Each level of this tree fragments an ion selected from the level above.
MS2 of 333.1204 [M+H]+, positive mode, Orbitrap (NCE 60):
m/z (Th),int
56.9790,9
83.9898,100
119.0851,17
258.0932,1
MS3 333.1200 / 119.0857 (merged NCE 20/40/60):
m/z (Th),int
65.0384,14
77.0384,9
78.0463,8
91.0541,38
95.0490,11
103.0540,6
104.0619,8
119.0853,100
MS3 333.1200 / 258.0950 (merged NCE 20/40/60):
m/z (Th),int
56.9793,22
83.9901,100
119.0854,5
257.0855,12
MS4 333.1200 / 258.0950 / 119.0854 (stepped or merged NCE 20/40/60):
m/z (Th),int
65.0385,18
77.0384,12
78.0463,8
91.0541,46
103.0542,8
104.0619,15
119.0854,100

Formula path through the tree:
C16H21N4S2+, minus C7H10N4S2 gives C9H11+
C16H21N4S2+, minus C3H7S gives C13H14N4S+, minus C4H3N4S gives C9H11+
- State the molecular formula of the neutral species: C16H20N4S2
- Putative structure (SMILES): CCCSCc1nnc2sc(Cc3ccc(C)c(C)c3)nn12
